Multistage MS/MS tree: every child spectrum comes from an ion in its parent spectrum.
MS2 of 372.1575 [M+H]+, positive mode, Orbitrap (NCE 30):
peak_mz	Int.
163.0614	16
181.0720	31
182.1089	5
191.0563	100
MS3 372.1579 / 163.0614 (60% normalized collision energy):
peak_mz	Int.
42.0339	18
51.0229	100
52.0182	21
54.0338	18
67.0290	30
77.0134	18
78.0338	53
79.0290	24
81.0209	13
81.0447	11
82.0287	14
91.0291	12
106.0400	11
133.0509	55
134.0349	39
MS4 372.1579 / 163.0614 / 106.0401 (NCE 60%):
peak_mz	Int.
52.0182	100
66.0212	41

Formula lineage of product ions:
C17H19FN7O2+, minus C10H12FN3O gives C7H7N4O+, minus C2H3NO gives C5H4N3+
{"formula": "C17H18FN7O2", "smiles": "Cn1ncc2c(=O)n(CC(=O)N3CCN(c4cncc(F)c4)CC3)cnc21"}
